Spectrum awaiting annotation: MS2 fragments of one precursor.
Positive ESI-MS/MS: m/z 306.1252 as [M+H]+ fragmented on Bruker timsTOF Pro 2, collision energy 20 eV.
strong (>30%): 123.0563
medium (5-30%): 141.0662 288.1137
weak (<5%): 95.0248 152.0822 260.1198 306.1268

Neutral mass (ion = [M+H]+): 306.1252 - 1.0073 = 305.1179 Da.
42 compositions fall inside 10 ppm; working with C15H16FN3O3 (+1.2 ppm; RDBE 9).
Product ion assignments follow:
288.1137 C15H15FN3O2+, loss of water (H2O)
260.1198 C14H15FN3O+, loss of formic acid (or H2O + CO) (CH2O2)
Q: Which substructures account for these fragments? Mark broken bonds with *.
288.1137 *C(=O)C(CNC(=O)c1cnn(CC)c1)c1ccc(F)cc1
260.1198 *C(CNC(=O)c1cnn(CC)c1)c1ccc(F)cc1
Answer: 3-[(1-ethyl-1H-pyrazol-4-yl)formamido]-2-(4-fluorophenyl)propanoic acid; C15H16FN3O3; CCn1cc(C(=O)NCC(C(=O)O)c2ccc(F)cc2)cn1
